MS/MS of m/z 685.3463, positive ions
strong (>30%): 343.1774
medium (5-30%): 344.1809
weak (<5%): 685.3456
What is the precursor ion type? [2M+H]+. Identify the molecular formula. C18H22N4O3. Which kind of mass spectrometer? Bruker timsTOF Pro 2. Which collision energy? 20 eV. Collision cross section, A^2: 263.8.
